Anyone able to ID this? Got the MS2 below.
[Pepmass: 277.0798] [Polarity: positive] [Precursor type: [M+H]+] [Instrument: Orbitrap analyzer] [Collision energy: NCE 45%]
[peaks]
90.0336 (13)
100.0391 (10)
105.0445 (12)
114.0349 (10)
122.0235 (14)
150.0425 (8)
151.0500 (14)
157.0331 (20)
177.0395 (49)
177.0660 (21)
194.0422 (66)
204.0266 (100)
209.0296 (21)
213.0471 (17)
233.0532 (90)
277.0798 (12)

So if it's [M+H]+, the molecule itself is 277.0798 - 1.0073 = 276.0725 Da.
Against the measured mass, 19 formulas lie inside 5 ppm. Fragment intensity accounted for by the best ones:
C11H11F3N2O3 +1.3 ppm, 100%
C9H8N8O3 +2.1 ppm, 94%
C9H16N4O2S2 +3.8 ppm, 93%
The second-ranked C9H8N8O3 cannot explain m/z 157.0331, whereas C11H11F3N2O3 assigns it as C7H5F2NO+.
Consensus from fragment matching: C11H11F3N2O3 (+1.3 ppm error, RDBE 6).
Assigned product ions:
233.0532 C9H8F3N2O2+, loss of C2H4O
204.0266 C8H5F3NO2+, loss of C3H7NO
177.0660 C9H9N2O2+, loss of C2H3F3O
177.0395 C7H6F3NO+, loss of C4H6NO2
157.0331 C7H5F2NO+, loss of C4H7FNO2
Bond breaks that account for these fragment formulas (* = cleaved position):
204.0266 *C(=O)c1ccnc(OCC(F)(F)F)c1
177.0660 *c1cc(C(=O)N2CC(O)C2)ccn1
177.0395 *c1ccnc(OCC(F)(F)F)c1
Match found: C11H11F3N2O3 / c1cnc(OCC(F)(F)F)cc1C(=O)N1CC(O)C1
